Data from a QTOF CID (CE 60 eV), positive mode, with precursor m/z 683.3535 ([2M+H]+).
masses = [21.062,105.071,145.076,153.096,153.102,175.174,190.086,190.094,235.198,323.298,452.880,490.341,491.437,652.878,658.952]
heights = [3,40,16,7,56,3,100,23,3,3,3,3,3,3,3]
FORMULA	C19H23N3O3
PRECURSOR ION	C38H47N6O6+
FRAGMENTS	190.086 C11H12NO2+; 153.102 C8H13N2O+; 145.076 C9H9N2+; 105.071 C8H9+
SMILES	CC(NCc1noc2c1CCCC2)c1cccc(N2CCOC2=O)c1
NAME	3-[3-(1-{[(4,5,6,7-tetrahydro-1,2-benzoxazol-3-yl)methyl]amino}ethyl)phenyl]-1,3-oxazolidin-2-one
